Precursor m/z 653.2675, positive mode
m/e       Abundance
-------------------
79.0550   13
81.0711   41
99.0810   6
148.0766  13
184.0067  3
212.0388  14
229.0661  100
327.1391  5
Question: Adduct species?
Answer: [2M+H]+
Question: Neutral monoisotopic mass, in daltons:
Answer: 326.1300
Question: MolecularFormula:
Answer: C15H22N2O4S
Question: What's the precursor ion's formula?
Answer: C30H45N4O8S2+
Question: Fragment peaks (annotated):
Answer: 212.0388 C9H10NO3S+, 148.0766 C9H10NO+, 99.0810 C6H11O+, 81.0711 C6H9+, 79.0550 C6H7+
Question: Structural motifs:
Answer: amide; sulfonamide; benzene ring
Question: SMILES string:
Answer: CN(C)C(=O)c1cccc(S(=O)(=O)NC2CCCOCC2)c1
Question: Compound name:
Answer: N,N-dimethyl-3-[(oxepan-4-yl)sulfamoyl]benzamide
Question: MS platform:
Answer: Bruker timsTOF Pro 2
Question: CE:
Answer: 60 eV
Question: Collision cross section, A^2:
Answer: 236.5
